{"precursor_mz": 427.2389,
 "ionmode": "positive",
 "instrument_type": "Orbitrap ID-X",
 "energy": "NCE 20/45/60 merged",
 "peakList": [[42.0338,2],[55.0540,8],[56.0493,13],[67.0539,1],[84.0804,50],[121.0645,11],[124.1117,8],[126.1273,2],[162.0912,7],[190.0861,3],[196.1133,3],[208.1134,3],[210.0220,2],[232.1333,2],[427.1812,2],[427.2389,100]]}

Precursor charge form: [M+H]+
Monoisotopic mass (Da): 426.2319
For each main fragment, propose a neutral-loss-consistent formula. 124.1117 C8H14N+, 121.0645 C8H9O+, 84.0804 C5H10N+, 56.0493 C3H6N+, 55.0540 C4H7+
Deduce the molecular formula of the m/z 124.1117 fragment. C8H14N+
The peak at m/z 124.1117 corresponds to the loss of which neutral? C17H18FNO3
Which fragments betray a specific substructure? 84.0804 = tetrahydropyridinium (piperidine type)
Give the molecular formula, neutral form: C25H31FN2O3
What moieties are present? amide, methoxy, tertiary amine, benzene ring, piperidine, aryl fluoride
What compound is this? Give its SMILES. COc1cccc(CC(=O)N2CCC(N3CCC(Oc4ccccc4F)CC3)CC2)c1
